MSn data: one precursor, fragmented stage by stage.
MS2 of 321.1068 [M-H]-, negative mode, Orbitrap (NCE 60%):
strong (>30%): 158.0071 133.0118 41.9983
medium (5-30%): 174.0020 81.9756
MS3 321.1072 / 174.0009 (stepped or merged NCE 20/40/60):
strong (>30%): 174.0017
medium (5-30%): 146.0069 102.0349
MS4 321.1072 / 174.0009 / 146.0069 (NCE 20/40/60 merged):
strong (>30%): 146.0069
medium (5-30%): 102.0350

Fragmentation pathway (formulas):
C19H17N2OS-, minus C10H13N gives C9H4NOS-, minus CO gives C8H4NS-
What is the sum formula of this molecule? C19H18N2OS
What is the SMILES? c1(C)cc(C)cc(C)c1C=NNC(=O)c1csc2ccccc12
